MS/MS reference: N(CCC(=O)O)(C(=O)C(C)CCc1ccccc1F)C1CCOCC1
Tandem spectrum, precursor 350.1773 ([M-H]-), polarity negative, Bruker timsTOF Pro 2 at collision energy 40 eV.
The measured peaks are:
+ (0-5%): 98.061 [C5H8NO-]. ++ (5-30%): 71.051 [C4H7O-],85.067 [C5H9O-],278.156 [C16H21FNO2-]. +++ (30-100%): 72.046 [C3H6NO-],126.093 [C7H12NO-],156.103 [C8H14NO2-],172.099 [C8H14NO3-].
